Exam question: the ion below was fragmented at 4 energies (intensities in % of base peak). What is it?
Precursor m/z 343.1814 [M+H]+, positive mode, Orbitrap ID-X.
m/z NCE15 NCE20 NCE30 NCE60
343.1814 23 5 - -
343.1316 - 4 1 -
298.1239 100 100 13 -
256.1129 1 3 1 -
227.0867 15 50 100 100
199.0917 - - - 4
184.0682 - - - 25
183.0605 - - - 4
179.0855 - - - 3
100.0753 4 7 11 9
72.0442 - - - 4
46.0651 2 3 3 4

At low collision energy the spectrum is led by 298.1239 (C18H17FNO2+); at high energy, 227.0867 (C15H12FO+) takes over.
- Label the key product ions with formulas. 298.1239 C18H17FNO2+; 227.0867 C15H12FO+; 184.0682 C13H9F+; 100.0753 C5H10NO+
- Based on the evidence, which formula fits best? C20H23FN2O2
- Can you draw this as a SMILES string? Cc1ccc(-c2ccc(C(=O)NCCC(=O)N(C)C)c(F)c2)cc1C
